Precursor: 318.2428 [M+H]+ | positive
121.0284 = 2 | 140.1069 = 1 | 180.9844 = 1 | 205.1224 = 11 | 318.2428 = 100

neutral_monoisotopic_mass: 317.2355
Possible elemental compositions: C20H31NO2 (+0.1 ppm), C13H31N7S (-2.0 ppm), C15H32ClN5 (+2.8 ppm), C17H32FNO3 (-3.5 ppm)
Elemental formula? C20H31NO2
Enter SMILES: c1cc(OCCCCCC)ccc1C(=O)N1CC(C)CC(C)C1
Instrument: Orbitrap ID-X
Energy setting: NCE 20%
